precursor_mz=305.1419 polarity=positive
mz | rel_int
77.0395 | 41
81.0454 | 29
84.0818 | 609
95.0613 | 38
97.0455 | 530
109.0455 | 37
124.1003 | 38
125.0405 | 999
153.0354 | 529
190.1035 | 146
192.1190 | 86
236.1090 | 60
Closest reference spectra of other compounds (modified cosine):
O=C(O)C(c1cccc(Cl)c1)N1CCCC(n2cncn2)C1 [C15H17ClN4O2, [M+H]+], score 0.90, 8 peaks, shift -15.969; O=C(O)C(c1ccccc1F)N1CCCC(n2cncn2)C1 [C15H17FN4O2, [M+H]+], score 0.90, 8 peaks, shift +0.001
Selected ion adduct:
[M+H]+
Formula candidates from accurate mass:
C9H23Cl2FN6 (+0.3 ppm), C15H17FN4O2 (+3.5 ppm), C10H18ClFN8 (+6.3 ppm); 35 CHNOPSFCl formulas within 10 ppm
So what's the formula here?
C15H17FN4O2
What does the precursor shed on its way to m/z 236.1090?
C2H3N3
Any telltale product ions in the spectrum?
109.0455 = fluorobenzyl, 84.0818 = tetrahydropyridinium (piperidine type)
Give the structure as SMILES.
O=C(O)C(c1ccc(F)cc1)N1CCCC(n2ccnn2)C1
Which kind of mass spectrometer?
Bruker timsTOF Pro 2
Which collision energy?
40 eV
CCS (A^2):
165.9
